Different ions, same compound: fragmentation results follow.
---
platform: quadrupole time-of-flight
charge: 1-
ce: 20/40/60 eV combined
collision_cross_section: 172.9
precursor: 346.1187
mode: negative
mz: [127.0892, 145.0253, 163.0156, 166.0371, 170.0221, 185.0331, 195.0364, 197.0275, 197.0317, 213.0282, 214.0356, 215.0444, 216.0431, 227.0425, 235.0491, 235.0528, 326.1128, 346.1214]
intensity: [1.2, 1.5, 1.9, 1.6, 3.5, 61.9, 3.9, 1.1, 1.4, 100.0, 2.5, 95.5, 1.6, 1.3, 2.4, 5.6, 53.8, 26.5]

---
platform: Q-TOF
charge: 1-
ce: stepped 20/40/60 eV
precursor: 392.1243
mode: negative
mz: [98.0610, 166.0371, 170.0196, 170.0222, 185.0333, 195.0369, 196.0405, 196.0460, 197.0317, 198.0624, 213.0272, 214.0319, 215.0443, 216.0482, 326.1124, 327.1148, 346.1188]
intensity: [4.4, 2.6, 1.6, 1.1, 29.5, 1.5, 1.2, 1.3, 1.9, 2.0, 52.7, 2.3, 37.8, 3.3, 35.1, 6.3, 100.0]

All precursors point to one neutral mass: 347.1260 from 346.1187 as [M-H]-; 347.1261 from 392.1243 as [M+HCOO]-.
What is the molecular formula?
C15H17F4N3O2
For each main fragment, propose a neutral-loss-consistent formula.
from the [M+HCOO]- precursor, 346.1188 C15H16F4N3O2-; 326.1124 C15H15F3N3O2-; 215.0443 C9H6F3N2O-; 185.0333 C8H4F3N2-; 98.0610 C5H8NO-
Canonical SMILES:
C1CCN(C(=O)CNc2cc(C(F)(F)F)ccc2F)CC1C(N)=O
Best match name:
1-(2-{[2-fluoro-5-(trifluoromethyl)phenyl]amino}acetyl)piperidine-3-carboxamide
